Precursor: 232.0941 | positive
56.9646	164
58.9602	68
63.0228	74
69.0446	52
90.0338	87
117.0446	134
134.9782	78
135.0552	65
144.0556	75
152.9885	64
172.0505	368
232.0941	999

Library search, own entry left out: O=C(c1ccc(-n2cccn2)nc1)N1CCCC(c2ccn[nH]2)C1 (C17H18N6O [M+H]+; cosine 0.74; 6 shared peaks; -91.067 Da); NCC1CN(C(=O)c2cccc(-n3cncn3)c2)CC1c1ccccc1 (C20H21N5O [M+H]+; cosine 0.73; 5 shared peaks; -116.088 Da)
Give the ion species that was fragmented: [M+Na]+
Formula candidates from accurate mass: C9H17F2NS (-0.5 ppm), C11H15NO3 (-1.5 ppm), C6H16ClN5O (+2.6 ppm); 4 CHNOPSFCl formulas within 5 ppm
Neutral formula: C11H15NO3
State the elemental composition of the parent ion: C11H15NNaO3+
Assigned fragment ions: 90.0338 C6H4N+, 63.0228 C5H3+
If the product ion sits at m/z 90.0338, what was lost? C5H11NaO3
What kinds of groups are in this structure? carboxylic acid; amide; piperidine; pyrrolidine
Translate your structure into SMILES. O=C(O)C1C2CCC(C2)N1C(=O)C1CC1
Instrument: Orbitrap ID-X, MSn scans merged into one pseudo-MS2
Which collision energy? NCE 20/30/40/60 merged
